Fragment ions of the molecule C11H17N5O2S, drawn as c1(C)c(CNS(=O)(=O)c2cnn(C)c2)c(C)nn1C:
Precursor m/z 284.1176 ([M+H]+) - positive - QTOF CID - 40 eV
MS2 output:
ProductMz | relative abundance
:--- | :---
82.0657 | 7
83.0605 | 5
97.0404 | 4
97.0770 | 6
107.0613 | 4
111.0926 | 34
121.0771 | 4
123.0927 | 100
124.0913 | 18
138.1034 | 8
145.0077 | 36
162.0341 | 5
CCS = 163.2
